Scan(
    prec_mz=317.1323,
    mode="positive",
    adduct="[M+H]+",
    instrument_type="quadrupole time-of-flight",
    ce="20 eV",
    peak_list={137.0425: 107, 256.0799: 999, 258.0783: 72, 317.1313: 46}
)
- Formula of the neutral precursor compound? C17H20N2O2S
- Annotated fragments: 256.0799 C15H14NOS+, 137.0425 C8H9S+
- Substructure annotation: amide; alcohol; aniline nitrogen; thioether; benzene ring
- Please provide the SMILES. CSc1ccc(CNc2cccc(C(=O)NCCO)c2)cc1
- Identity: N-(2-hydroxyethyl)-3-({[4-(methylsulfanyl)phenyl]methyl}amino)benzamide
